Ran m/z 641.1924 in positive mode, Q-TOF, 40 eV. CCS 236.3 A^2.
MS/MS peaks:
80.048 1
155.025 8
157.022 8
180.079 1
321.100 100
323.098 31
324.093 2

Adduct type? [2M+H]+. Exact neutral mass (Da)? 320.0928. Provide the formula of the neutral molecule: C16H17ClN2O3. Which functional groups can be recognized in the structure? amide; methoxy; benzene ring; pyridine; aryl chloride. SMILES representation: COc1ccc(Cl)cc1CN(C)C(=O)c1ccn(C)c(=O)c1. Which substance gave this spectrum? N-[(5-chloro-2-methoxyphenyl)methyl]-N,1-dimethyl-2-oxo-1,2-dihydropyridine-4-carboxamide.
